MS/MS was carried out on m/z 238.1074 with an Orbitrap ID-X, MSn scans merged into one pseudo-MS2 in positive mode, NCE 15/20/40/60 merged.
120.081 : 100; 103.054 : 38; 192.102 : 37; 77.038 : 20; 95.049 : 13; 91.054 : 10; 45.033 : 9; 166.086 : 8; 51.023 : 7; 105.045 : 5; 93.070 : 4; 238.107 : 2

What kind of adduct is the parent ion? [M+H]+. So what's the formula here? C12H15NO4. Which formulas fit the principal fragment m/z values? 192.102 C11H14NO2+; 120.081 C8H10N+; 103.054 C8H7+; 91.054 C7H7+; 77.038 C6H5+. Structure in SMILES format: CC(O)C(=O)NC(Cc1ccccc1)C(=O)O. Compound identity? N-lactoyl-phenylalanine. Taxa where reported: Mus musculus, Homo sapiens, Equus ferus, among others.
